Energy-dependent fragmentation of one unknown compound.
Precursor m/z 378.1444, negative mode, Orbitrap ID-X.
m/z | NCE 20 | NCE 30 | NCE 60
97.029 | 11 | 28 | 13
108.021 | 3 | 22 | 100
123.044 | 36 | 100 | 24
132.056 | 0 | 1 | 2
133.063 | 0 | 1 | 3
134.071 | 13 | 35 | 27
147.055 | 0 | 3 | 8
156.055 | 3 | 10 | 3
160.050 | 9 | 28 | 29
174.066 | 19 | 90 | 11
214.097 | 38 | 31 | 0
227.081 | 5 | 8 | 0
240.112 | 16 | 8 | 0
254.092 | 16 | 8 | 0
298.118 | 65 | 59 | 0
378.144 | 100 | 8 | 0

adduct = [M-H]-
fragments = 298.118 C16H16N3O3-, 254.092 C14H12N3O2-, 240.112 C14H14N3O-, 214.097 C12H12N3O-, 174.066 C9H8N3O-, 160.050 C8H6N3O-, 134.071 C7H8N3-, 123.044 C7H7O2-
formula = C21H21N3O4
smiles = COc1ccccc1OCC(=O)Nc1c(C#N)c(C)c(C)n1Cc1ccco1
